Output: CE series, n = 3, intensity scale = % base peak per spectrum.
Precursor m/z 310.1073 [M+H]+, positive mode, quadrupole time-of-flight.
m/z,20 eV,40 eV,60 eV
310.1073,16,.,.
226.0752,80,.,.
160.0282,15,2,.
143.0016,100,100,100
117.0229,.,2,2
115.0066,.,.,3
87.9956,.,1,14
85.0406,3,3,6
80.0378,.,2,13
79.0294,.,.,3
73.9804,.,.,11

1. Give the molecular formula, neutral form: C13H16ClN5O2
2. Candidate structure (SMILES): Cn1ncc(Cl)c1C(=O)NC1CCCC1Oc1cn[nH]c1
